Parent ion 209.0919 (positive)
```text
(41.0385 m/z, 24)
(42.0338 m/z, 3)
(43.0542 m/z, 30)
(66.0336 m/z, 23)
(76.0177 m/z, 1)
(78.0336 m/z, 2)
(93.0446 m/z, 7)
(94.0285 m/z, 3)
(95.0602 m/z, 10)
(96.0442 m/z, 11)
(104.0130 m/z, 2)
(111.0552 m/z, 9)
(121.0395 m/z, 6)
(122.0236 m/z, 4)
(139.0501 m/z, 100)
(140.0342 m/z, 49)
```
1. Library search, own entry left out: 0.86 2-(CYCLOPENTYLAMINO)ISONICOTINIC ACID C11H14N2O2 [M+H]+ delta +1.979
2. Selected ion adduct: [M+H]+
3. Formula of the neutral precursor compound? C10H12N2O3
4. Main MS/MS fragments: 139.0501 C6H7N2O2+, 111.0552 C5H7N2O+, 96.0442 C5H6NO+, 95.0602 C5H7N2+, 93.0446 C5H5N2+, 66.0336 C4H4N+, 43.0542 C3H7+, 41.0385 C3H5+
5. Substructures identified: carboxylic acid; amide; pyridine
6. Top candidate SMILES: CC(C)C(=O)Nc1cc(C(=O)O)ccn1
7. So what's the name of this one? 2-isobutyramidoisonicotinic acid
8. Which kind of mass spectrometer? Orbitrap ID-X
9. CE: NCE 60
